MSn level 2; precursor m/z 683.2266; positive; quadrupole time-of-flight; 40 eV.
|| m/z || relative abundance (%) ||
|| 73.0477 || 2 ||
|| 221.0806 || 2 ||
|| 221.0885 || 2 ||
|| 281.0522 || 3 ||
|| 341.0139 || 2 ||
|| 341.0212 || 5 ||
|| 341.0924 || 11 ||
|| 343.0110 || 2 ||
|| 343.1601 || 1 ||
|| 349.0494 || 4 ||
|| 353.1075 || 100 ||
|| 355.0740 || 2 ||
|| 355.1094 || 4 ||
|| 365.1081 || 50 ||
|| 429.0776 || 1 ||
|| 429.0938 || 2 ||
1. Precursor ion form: [2M+Na]+
2. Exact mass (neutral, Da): 330.1191
3. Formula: C15H17F3N2O3
4. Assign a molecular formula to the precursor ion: C30H34F6N4NaO6+
5. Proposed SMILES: COC1(C(F)(F)F)CN(C(=O)NC2CCc3c(O)cccc32)C1
